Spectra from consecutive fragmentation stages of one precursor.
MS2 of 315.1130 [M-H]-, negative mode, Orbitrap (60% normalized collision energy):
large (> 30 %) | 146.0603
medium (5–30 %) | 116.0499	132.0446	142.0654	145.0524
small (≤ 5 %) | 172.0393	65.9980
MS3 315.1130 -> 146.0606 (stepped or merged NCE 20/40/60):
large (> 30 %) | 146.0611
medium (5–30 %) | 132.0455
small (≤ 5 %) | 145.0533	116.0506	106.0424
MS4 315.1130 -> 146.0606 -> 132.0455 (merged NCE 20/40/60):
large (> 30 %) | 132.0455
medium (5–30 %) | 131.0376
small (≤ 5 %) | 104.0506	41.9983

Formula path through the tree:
C20H15N2O2- -(C11H7NO)-> C9H8NO- -(CH2)-> C8H6NO-
1. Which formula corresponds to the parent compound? C20H16N2O2
2. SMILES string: Cc1ccc2onc(CC(=O)Nc3ccc4ccccc4c3)c2c1
